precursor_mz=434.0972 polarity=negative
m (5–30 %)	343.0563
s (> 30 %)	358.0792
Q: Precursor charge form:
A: [M+HCOO]-
Q: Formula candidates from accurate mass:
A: C14H20FN5O3S2 (-0.4 ppm), C19H14F3N3O3 (+0.7 ppm), C16H15F4N3O4 (-2.2 ppm); 74 CHNOPSFCl formulas within 5 ppm
Q: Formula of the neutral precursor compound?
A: C19H14F3N3O3
Q: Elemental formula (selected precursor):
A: C20H15F3N3O5-
Q: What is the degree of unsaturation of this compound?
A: 13
Q: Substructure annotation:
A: imide, alcohol, nitrile, urea, benzene ring, trifluoromethyl
Q: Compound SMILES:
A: CN1C(=O)N(c2ccc(C#N)c(C(F)(F)F)c2)C(=O)C1(CO)c1ccccc1
Q: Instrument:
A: Orbitrap ID-X
Q: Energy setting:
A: NCE 20
